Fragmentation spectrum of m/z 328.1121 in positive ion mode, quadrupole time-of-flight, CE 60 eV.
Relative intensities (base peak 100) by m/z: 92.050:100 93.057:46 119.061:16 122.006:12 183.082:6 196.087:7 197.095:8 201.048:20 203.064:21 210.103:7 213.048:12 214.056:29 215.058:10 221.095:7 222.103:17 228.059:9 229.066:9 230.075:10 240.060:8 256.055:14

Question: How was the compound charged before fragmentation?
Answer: [M+H]+
Question: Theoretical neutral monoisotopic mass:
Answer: 327.1041
Question: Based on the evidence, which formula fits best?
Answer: C17H17N3O2S
Question: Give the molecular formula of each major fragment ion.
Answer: 256.055 C13H10N3OS+, 240.060 C13H10N3S+, 230.075 C12H12N3S+, 228.059 C12H10N3S+, 214.056 C12H10N2S+, 213.048 C12H9N2S+, 201.048 C11H9N2S+, 196.087 C12H10N3+
Question: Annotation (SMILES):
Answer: Cc1ccn2c(NC(=O)C3CCCO3)c(-c3cccs3)nc2c1
